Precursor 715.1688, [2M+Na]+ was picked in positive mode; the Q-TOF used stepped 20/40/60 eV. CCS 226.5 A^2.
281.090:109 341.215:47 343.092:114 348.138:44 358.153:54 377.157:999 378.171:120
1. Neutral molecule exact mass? 346.0900
2. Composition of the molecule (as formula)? C16H15FN4O2S
